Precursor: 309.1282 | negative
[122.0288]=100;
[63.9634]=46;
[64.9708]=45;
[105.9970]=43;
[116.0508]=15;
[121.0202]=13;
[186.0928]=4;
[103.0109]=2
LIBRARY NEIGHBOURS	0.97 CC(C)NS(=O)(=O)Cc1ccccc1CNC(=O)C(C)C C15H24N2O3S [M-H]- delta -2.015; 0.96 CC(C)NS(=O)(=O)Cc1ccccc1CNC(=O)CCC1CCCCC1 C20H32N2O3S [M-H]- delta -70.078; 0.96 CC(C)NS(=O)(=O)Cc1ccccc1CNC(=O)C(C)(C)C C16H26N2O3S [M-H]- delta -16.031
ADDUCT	[M-H]-
FORMULA	C15H22N2O3S
FRAGMENTS	186.0928 C12H12NO-; 122.0288 C3H8NO2S-; 121.0202 C3H7NO2S-; 116.0508 C8H6N-; 105.9970 C2H4NO2S-; 64.9708 HO2S-; 63.9634 O2S-
SMILES	CC(C)NS(=O)(=O)Cc1ccccc1CNC(=O)C1CC1
INSTRUMENT	Bruker timsTOF Pro 2
COLLISION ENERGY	40 eV
CCS	170.5
